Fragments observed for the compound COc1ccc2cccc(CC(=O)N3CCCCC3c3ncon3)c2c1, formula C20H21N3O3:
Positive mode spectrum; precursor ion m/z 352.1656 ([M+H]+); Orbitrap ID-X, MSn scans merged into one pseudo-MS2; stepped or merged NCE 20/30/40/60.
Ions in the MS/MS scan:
mz,intensity,formula
55.0543,27,C4H7+
56.0495,182,C3H6N+
78.0464,38,
84.0808,823,C5H10N+
102.0464,60,
115.0542,25,C9H7+
128.0620,548,C10H8+
141.0699,33,C11H9+
154.0975,999,C7H12N3O+
156.0570,104,C11H8O+
171.0806,719,C12H11O+
352.1651,42,C20H22N3O3+
